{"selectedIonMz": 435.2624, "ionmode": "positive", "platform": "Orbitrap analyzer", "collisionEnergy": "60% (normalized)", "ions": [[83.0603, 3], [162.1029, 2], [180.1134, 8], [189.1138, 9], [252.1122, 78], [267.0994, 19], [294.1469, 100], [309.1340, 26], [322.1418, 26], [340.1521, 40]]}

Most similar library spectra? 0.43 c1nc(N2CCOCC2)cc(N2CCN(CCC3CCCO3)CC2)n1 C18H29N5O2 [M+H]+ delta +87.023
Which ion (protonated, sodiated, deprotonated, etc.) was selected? [M+H]+
Possible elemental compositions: C27H37ClF2 (-0.1 ppm), C23H30N8O (+2.0 ppm), C22H35ClN6O (-2.2 ppm), C15H34F4N8S (-2.8 ppm), C13H36FN8O5P (+4.8 ppm); 39 CHNOPSFCl formulas within 5 ppm
Elemental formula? C23H30N8O
Annotate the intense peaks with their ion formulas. 322.1418 C16H16N7O+, 309.1340 C15H15N7O+, 294.1469 C15H16N7+, 189.1138 C10H13N4+
Sum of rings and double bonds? 13
Class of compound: Organoheterocyclic compounds > Diazinanes > Piperazines
Top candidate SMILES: CN(C)C(=O)c1cc2cnc(Nc3ccc(N4CCNCC4)cn3)nc2n1C1CCCC1
Name: Ribociclib
